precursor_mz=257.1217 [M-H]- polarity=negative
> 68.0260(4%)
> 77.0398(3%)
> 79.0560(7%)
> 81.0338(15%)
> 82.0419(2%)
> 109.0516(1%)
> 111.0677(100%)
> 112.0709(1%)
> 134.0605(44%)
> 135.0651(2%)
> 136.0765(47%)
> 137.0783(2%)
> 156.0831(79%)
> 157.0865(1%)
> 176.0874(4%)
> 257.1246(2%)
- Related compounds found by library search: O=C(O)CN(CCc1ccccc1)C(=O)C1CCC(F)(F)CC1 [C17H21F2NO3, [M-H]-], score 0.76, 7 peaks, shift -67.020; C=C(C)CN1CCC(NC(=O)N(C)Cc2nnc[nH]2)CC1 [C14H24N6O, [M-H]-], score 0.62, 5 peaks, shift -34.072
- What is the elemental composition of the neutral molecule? C11H16F2N4O
- Major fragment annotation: 156.0831 C8H11FNO-, 136.0765 C8H10NO-, 134.0605 C8H8NO-, 111.0677 C4H7N4-, 81.0338 C5H5O-, 77.0398 C6H5-, 68.0260 C2H2N3-
- Which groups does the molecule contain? amide
- Best-matching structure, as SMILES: c1n[nH]c(CN(C)C(=O)C2CCC(F)(F)CC2)n1
- Known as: 4,4-difluoro-N-methyl-N-[(4H-1,2,4-triazol-3-yl)methyl]cyclohexane-1-carboxamide
- MS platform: Bruker timsTOF Pro 2
- Which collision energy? 40 eV
- CCS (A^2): 155.8
